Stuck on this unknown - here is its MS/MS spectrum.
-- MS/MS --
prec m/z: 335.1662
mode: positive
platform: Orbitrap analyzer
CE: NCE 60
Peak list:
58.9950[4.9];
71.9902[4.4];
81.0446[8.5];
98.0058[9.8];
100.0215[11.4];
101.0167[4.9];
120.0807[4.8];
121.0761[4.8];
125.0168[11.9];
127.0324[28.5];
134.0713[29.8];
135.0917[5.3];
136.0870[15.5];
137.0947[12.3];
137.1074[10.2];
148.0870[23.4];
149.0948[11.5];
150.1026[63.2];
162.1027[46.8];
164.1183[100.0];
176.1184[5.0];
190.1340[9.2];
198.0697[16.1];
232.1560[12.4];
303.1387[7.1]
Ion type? [M+H]+
Assign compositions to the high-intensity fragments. 164.1183 C9H14N3+, 162.1027 C9H12N3+, 150.1026 C8H12N3+
Fragment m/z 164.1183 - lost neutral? C6H9N3OS
From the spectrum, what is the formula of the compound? C15H22N6OS
Count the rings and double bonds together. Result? 8
Groups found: methoxy, aniline nitrogen, piperazine, pyrimidine
What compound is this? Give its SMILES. CCc1c(C)ncnc1N1CCN(c2nc(COC)ns2)CC1
